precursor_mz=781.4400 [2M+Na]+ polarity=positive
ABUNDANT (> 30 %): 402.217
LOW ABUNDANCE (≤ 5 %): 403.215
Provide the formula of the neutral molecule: C23H29N3O2. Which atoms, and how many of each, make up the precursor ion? C46H58N6NaO4+. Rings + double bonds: 11. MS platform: Bruker timsTOF Pro 2. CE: 20 eV. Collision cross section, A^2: 286.9.
